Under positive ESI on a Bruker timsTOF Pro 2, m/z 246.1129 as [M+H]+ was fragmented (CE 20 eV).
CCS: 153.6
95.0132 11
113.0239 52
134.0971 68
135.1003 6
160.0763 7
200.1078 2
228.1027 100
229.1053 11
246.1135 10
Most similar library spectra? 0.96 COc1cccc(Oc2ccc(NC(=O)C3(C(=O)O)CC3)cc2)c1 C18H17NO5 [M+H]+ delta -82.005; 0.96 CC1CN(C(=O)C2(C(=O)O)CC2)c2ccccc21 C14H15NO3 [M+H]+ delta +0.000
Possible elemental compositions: C7H15N7OS (-1.0 ppm), C14H15NO3 (+1.8 ppm), C8H17F2NO5 (-7.6 ppm); 12 CHNOPSFCl formulas within 10 ppm
So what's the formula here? C14H15NO3
Which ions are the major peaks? 228.1027 C14H14NO2+; 160.0763 C10H10NO+; 134.0971 C9H12N+; 113.0239 C5H5O3+; 95.0132 C5H3O2+
Ring/double-bond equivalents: 8
Proposed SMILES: Cc1ccc2c(c1)N(C(=O)C1(C(=O)O)CC1)CC2
Which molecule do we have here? 1-(6-methyl-2,3-dihydro-1H-indole-1-carbonyl)cyclopropane-1-carboxylic acid
